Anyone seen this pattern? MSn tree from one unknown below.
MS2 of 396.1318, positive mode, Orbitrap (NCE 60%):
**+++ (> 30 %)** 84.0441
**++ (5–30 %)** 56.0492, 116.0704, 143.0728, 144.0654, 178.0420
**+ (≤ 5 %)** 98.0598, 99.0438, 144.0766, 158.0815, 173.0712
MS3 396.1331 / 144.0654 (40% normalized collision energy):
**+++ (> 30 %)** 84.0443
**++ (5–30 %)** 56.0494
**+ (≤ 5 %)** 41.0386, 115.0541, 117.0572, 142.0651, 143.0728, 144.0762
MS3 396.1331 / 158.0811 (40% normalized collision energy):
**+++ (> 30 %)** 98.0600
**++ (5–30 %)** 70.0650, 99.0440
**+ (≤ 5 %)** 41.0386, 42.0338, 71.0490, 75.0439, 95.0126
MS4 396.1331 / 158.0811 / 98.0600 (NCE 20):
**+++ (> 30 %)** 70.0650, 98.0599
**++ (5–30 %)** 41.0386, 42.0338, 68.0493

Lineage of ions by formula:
C18H23ClN3O5+, minus C12H13ClN2O2 gives C6H10NO3+
C18H23ClN3O5+, minus C11H11ClN2O2 gives C7H12NO3+, minus C2H4O2 gives C5H8NO+
Q: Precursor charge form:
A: [M+H]+
Q: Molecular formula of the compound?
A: C18H22ClN3O5
Q: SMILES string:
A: c1(CCNC(=O)NC(CCC(=O)OC)C(=O)OC)c[nH]c2ccc(Cl)cc12
